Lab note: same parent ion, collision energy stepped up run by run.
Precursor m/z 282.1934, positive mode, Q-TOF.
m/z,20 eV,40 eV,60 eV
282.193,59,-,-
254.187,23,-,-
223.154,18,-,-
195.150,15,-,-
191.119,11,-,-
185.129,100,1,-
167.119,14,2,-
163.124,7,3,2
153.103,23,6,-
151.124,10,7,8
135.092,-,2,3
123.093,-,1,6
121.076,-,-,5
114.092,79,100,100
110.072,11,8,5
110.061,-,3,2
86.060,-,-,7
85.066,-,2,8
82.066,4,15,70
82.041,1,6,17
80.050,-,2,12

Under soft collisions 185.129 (C9H17N2O2+) leads; under hard collisions 114.092 (C6H12NO+) leads.
Q: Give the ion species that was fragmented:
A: [M+H]+
Q: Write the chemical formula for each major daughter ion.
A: 185.129 C9H17N2O2+; 167.119 C9H15N2O+; 153.103 C8H13N2O+; 114.092 C6H12NO+; 110.072 C5H8N3+; 82.066 C5H8N+; 82.041 C3H4N3+; 80.050 C5H6N+
Q: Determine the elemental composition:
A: C13H23N5O2
Q: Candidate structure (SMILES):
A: CCn1nncc1CN1CCCC1(COC)C(=O)NC
